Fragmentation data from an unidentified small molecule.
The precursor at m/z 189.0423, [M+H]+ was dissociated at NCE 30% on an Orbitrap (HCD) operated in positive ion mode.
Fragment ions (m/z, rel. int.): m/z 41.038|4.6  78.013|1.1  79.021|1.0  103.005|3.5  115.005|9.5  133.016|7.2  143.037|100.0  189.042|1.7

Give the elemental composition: C7H9ClN2O2
Propose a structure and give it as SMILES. CCC(C(=O)O)n1cc(Cl)cn1
